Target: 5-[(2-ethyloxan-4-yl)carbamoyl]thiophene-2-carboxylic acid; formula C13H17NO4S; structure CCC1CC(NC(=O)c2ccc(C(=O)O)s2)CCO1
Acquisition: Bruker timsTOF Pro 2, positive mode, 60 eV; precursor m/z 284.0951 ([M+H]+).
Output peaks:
77.0400 / 7
82.9951 / 22
85.0100 / 3
91.0550 / 5
93.0701 / 10
95.0869 / 13
110.0059 / 2
110.9903 / 100
126.9859 / 3
154.9807 / 83
